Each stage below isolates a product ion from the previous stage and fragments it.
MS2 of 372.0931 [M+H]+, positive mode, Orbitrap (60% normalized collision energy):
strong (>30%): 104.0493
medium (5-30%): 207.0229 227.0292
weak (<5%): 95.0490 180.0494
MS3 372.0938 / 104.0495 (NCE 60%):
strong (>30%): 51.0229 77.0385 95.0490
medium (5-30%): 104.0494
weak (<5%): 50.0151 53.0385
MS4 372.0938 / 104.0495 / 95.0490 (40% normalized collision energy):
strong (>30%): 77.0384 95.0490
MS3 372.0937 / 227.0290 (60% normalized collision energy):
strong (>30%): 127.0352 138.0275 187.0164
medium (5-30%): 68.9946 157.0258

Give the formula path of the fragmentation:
C17H12F6N3+, minus C10H6F6N2 gives C7H6N+
1. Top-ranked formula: C17H11F6N3
2. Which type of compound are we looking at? Triazines / 1,3,5-triazines
3. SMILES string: FC(F)(F)C1(C(F)(F)F)N=C(c2ccccc2)NC(c2ccccc2)=N1
